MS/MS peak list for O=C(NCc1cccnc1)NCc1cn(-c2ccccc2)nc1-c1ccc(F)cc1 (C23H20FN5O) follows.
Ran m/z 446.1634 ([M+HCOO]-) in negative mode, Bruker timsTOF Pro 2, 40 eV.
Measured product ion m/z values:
292.089, 227 (C17H11FN3O-); 266.110, 999 (C16H13FN3-); 239.099, 287 (C15H12FN2-); 237.083, 971 (C15H10FN2-); 145.077, 150 (C9H9N2-); 143.061, 96 (C9H7N2-); 133.040, 120 (C7H5N2O-); 105.046, 101 (C6H5N2-)
Ion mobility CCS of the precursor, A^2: 210.8
